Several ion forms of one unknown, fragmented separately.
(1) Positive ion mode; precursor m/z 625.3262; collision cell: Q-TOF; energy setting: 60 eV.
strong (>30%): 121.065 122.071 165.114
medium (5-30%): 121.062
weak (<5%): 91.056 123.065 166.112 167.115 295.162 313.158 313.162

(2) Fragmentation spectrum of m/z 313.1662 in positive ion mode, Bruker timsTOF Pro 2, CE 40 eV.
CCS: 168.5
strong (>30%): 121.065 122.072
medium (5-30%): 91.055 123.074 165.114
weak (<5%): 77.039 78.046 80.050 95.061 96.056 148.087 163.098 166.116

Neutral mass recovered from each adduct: 312.1595 from 625.3262 as [2M+H]+, 312.1589 from 313.1662 as [M+H]+.
Which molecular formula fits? C17H20N4O2
Which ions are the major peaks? from the [M+H]+ precursor, 165.114 C8H13N4+, 148.087 C8H10N3+, 122.072 C6H8N3+, 121.065 C8H9O+, 91.055 C7H7+
Proposed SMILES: COc1cccc(CC(=O)N2CCN(c3ncccn3)CC2)c1
